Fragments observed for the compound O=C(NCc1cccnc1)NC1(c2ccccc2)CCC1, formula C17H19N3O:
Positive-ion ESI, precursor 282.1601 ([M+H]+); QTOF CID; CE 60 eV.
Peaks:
80.0497 4 C5H6N+
91.0547 4 C7H7+
92.0497 12 C6H6N+
93.0576 100 C6H7N+
103.0547 3 C8H7+
107.0612 3 C6H7N2+
135.0558 71 C7H7N2O+
